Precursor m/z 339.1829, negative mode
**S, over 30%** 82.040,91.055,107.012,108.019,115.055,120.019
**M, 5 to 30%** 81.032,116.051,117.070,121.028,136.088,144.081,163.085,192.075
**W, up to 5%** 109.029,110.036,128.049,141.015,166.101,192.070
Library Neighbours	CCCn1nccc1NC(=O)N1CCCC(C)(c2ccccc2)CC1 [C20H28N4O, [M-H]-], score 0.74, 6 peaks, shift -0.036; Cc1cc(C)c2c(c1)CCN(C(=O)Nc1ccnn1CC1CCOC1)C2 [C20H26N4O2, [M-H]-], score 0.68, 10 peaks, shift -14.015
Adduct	[M-H]-
Formula	C19H24N4O2
Precursor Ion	C19H23N4O2-
Fragments	120.019 C5H2N3O-, 115.055 C9H7-, 108.019 C4H2N3O-, 91.055 C7H7-, 82.040 C3H4N3-
Groups	urea; benzene ring; pyrazole
Name	N-{1-[(oxolan-3-yl)methyl]-1H-pyrazol-5-yl}-2,3,4,5-tetrahydro-1H-2-benzazepine-2-carboxamide
Smiles	O=C(Nc1ccnn1CC1CCOC1)N1CCCc2ccccc2C1
Instrument	Bruker timsTOF Pro 2
Collision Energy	60 eV
Ccs	195.1
